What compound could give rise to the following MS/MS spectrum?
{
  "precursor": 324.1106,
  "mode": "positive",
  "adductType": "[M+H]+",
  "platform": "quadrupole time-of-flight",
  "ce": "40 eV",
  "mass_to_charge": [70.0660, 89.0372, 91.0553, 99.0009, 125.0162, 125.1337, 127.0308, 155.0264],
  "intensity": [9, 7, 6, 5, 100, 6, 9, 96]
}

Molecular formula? C15H18ClN3O3
Translate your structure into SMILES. COc1ccc(Cl)cc1CNC(=O)N1CC(=O)N(C2CC2)C1
Molecule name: N-[(5-chloro-2-methoxyphenyl)methyl]-3-cyclopropyl-4-oxoimidazolidine-1-carboxamide
